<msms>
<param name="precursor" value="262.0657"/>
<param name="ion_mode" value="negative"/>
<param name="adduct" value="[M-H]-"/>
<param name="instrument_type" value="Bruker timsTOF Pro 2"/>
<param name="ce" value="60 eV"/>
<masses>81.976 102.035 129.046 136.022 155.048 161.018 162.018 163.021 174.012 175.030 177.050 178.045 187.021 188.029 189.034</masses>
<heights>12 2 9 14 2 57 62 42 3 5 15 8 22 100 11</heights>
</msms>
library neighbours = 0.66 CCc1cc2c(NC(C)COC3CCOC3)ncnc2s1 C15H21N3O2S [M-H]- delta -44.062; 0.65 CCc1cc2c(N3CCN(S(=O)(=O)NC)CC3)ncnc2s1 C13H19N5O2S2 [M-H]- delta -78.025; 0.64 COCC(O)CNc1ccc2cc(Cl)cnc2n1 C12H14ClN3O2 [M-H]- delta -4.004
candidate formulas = C6H12F3N3O5 (+0.3 ppm), C12H13N3O2S (+0.5 ppm), C12H10F5N (-1.4 ppm), C7H16F2NO5P (-1.7 ppm), C9H11F2N3O4 (+4.6 ppm); 30 CHNOPSFCl formulas within 10 ppm
formula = C12H13N3O2S
fragments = 188.029 C9H6N3S-, 178.045 C8H8N3S-, 177.050 C9H9N2S-, 161.018 C8H5N2S-
smiles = CCc1cc2c(NC3CCOC3=O)ncnc2s1
